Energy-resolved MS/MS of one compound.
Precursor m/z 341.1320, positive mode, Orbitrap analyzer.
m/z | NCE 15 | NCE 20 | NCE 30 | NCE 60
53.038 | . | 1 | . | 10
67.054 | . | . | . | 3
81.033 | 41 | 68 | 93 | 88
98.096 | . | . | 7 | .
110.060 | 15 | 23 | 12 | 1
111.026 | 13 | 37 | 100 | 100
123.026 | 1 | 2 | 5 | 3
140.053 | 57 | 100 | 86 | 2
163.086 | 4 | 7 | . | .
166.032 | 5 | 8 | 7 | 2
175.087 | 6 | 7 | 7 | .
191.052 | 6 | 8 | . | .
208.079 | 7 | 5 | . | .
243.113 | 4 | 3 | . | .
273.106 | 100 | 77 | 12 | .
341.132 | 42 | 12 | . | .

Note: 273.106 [C15H17N2OS+] is the top peak at low CE, replaced by 111.026 [C6H7S+] once the energy is high.
adduct	[M+H]+
fragments	273.106 C15H17N2OS+, 140.053 C7H10NS+, 111.026 C6H7S+, 110.060 C6H8NO+, 81.033 C5H5O+
formula	C19H20N2O2S
smiles	Cc1ccccc1NC(=O)N(CCc1cccs1)Cc1ccco1
